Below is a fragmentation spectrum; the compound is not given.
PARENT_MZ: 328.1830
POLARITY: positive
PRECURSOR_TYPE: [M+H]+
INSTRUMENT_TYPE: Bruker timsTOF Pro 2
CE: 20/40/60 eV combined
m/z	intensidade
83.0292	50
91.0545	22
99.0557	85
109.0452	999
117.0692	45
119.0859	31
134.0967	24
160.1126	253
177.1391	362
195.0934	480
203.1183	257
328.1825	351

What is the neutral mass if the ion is [M+H]+? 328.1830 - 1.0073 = 327.1757 Da.
Formula: C19H22FN3O, +3.2 ppm, RDBE 10 (one of 29 candidates at 10 ppm).
How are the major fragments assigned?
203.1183 C12H15N2O+, loss of C7H8FN
195.0934 C10H12FN2O+, loss of C9H11N
177.1391 C11H17N2+, loss of C8H6FNO
160.1126 C11H14N+, loss of C8H9FN2O
117.0692 C9H9+, loss of C10H14FN3O
109.0452 C7H6F+, loss of C12H17N3O; fluorobenzyl
99.0557 C4H7N2O+, loss of C15H16FN
Parts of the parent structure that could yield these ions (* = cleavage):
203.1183 *C(=O)NCCN1CCc2ccccc2C1
195.0934 *CCNC(=O)NCc1ccccc1F
177.1391 *NCCN1CCc2ccccc2C1
160.1126 *CCN1CCc2ccccc2C1
Verdict: c1cccc2c1CN(CCNC(=O)NCc1ccccc1F)CC2 (formula C19H22FN3O).
